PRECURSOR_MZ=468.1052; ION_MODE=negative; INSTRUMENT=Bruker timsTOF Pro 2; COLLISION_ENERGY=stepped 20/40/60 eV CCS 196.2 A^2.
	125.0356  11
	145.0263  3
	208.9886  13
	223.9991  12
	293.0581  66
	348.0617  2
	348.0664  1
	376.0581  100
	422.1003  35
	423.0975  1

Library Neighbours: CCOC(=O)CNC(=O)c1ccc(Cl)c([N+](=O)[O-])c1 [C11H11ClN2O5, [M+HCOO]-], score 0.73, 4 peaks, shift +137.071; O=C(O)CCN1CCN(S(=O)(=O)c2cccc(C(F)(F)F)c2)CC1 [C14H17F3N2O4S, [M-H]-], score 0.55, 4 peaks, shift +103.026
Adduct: [M+HCOO]-
Formula: C16H20F3N3O5S
Fragments: 422.1003 C16H19F3N3O5S-, 376.0581 C14H13F3N3O4S-, 125.0356 C5H5N2O2-
Smiles: CCOC(=O)NCC(=O)N1CCN(S(=O)(=O)c2cccc(C(F)(F)F)c2)CC1
